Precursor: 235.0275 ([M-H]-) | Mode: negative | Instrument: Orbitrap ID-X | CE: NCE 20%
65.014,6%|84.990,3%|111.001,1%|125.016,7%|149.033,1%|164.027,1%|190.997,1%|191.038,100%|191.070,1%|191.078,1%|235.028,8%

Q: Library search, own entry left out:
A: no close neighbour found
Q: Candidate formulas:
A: C10H9N2O3P (-1.3 ppm), C7H7F3N4S (+1.8 ppm), C11H9ClN2O2 (-2.0 ppm), C6H6F2N4O4 (-4.0 ppm); 11 CHNOPSFCl formulas within 5 ppm
Q: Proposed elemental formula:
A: C11H9ClN2O2
Q: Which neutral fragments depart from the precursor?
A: CO2 (carbon dioxide) to 191.038
Q: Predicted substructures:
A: carboxylic acid; benzene ring; pyrazole; aryl chloride
Q: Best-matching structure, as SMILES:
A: O=C(O)c1cnn(Cc2ccc(Cl)cc2)c1
